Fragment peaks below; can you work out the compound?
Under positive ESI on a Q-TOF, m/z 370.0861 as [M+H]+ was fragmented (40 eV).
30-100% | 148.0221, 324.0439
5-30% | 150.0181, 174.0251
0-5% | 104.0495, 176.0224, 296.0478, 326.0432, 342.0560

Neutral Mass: 369.0783
Precursor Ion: C18H16N3O4S+
Formula: C18H15N3O4S
Rdbe: 13
Groups: ester, benzene ring, furan, thiazole, pyrimidine
Smiles: CCOC(=O)c1c(C)oc2ncn(Cc3nc4ccccc4s3)c(=O)c12
Name: ethyl 3-[(1,3-benzothiazol-2-yl)methyl]-6-methyl-4-oxo-3H,4H-furo[2,3-d]pyrimidine-5-carboxylate
